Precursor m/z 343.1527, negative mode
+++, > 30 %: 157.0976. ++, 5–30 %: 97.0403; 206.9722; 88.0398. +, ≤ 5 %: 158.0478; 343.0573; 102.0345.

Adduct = [M-H]-
Candidate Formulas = C16H25F5S (+0.8 ppm), C16H20N6O3 (+0.8 ppm), C13H27ClF2N4S (-3.9 ppm); 30 CHNOPSFCl formulas within 5 ppm
Formula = C16H20N6O3
Fragments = 157.0976 C7H13N2O2-, 88.0398 C3H6NO2-
Smiles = COCC(=O)N1CCN(C(=O)Cn2nnnc2-c2ccccc2)CC1
Instrument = Orbitrap ID-X
Collision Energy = NCE 20
